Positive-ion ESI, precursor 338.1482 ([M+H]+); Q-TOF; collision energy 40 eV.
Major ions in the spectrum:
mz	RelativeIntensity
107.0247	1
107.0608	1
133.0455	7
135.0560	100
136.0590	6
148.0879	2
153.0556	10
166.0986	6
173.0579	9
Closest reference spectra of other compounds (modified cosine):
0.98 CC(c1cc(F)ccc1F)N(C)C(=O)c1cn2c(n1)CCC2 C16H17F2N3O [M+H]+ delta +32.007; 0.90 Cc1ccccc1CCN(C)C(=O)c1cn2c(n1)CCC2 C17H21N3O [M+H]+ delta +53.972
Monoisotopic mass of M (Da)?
337.1402
Possible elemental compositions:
C17H18F3N3O (+2.2 ppm), C15H15N9O (+2.9 ppm), C16H29Cl2NS (+3.4 ppm), C12H25ClN5O2P (-7.5 ppm), C16H20FN3O4 (-8.5 ppm); 48 CHNOPSFCl formulas within 10 ppm
What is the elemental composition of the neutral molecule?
C17H18F3N3O
Which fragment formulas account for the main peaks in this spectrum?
173.0579 C9H8F3+; 166.0986 C8H12N3O+; 135.0560 C7H7N2O+
Report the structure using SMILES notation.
CC(c1ccc(C(F)(F)F)cc1)N(C)C(=O)c1cn2c(n1)CCC2
State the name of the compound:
N-methyl-N-{1-[4-(trifluoromethyl)phenyl]ethyl}-5H,6H,7H-pyrrolo[1,2-a]imidazole-2-carboxamide
